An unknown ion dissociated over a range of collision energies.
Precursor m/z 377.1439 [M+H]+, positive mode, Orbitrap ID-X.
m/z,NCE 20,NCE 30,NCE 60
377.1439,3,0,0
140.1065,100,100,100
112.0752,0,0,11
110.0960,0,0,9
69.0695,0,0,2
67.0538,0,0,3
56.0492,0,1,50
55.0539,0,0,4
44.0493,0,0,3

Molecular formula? C18H21FN4O2S
Compound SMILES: O=C(NCc1ccc(F)cc1)c1nnc(CN2CCOC3(CCC3)C2)s1
